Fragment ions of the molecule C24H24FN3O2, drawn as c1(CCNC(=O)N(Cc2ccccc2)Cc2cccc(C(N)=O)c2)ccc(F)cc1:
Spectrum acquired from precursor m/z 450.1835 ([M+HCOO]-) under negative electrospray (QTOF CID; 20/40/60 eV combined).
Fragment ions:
134.061 [6], 239.120 [25]
282.124 [4], 404.178 [100]
Ion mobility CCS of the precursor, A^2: 207.4
